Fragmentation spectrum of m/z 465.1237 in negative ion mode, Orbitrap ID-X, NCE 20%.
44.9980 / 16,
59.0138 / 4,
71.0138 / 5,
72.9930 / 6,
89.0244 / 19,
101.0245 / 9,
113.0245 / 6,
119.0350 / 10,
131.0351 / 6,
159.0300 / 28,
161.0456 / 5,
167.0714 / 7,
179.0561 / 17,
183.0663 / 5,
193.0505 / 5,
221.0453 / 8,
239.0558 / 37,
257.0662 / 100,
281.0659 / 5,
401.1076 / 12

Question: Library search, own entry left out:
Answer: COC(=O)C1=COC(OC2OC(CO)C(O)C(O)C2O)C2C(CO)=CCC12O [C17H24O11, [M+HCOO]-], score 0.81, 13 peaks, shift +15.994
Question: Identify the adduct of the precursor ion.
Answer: [M+HCOO]-
Question: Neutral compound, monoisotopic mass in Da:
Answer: 420.1268
Question: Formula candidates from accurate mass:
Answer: C14H16N10O6 (+0.2 ppm), C25H16F4N2 (+1.3 ppm), C14H19ClF6N6 (-2.1 ppm), C17H24O12 (-3.0 ppm), C13H20N6O10 (+3.3 ppm); 105 CHNOPSFCl formulas within 5 ppm
Question: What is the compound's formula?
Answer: C17H24O12
Question: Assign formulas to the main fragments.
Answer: 257.0662 C11H13O7-, 239.0558 C11H11O6-, 179.0561 C6H11O6-, 159.0300 C6H7O5-, 89.0244 C3H5O3-
Question: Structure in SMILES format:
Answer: COC(=O)C1=COC(OC2OC(CO)C(O)C(O)C2O)C2C3(C)OC3C(O)C12O
Question: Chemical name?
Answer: Sesamoside
Question: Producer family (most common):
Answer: Lamiaceae
